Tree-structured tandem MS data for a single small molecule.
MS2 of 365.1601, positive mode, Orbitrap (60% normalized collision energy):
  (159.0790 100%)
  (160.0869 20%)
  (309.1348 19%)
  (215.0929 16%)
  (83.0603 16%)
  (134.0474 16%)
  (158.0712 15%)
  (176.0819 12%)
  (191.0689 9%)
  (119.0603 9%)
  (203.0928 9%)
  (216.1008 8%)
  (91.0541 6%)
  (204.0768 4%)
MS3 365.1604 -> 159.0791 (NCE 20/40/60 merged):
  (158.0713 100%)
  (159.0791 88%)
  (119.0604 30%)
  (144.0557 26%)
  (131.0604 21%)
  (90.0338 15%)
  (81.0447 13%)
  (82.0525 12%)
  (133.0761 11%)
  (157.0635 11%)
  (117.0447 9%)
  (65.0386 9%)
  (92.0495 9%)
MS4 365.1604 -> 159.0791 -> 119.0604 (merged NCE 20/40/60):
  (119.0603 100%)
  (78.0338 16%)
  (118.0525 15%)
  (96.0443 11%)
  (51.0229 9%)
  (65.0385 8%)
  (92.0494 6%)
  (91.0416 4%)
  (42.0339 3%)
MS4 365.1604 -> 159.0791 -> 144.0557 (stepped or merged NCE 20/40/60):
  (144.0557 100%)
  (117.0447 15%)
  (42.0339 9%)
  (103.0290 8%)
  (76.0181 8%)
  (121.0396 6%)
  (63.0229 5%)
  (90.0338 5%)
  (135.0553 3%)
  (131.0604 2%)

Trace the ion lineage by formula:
C20H21N4O3+ -(C11H12NO3)-> C9H9N3+ -(C2H2N)-> C7H7N2+
C20H21N4O3+ -(C11H12NO3)-> C9H9N3+ -(CH3)-> C8H6N3+
ADDUCT: [M+H]+
FORMULA: C20H20N4O3
SMILES: Cc1nccn1-c1ccnc(C(=O)NCCc2ccc3c(c2)OCCO3)c1
